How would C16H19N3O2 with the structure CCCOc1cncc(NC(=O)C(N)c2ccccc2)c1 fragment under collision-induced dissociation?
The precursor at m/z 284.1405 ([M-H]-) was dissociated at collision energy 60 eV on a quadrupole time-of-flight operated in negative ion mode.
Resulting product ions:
(80.038,20.7) <C4H4N2->
(81.022,15.9)
(82.031,2.3)
(92.014,5.6) <C5H2NO->
(108.033,100.0) <C5H4N2O->
(135.020,67.4) <C6H3N2O2->
